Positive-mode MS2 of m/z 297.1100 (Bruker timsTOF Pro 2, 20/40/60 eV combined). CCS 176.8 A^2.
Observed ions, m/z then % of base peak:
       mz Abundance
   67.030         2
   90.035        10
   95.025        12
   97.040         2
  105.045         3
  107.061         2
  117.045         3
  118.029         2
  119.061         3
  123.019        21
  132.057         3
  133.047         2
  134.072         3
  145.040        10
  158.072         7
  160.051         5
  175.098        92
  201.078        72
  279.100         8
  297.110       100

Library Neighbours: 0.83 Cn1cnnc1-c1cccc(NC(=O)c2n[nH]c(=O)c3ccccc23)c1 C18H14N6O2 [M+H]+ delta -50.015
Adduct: [M+H]+
Formula: C14H12N6O2
Fragments: 201.078 C10H9N4O+; 175.098 C9H11N4+; 123.019 C5H3N2O2+; 95.025 C4H3N2O+; 90.035 C6H4N+
Smiles: Cc1nc(-c2cccc(NC(=O)c3ccc(=O)[nH]n3)c2)n[nH]1
Name: N-[3-(5-methyl-1H-1,2,4-triazol-3-yl)phenyl]-6-oxo-1,6-dihydropyridazine-3-carboxamide
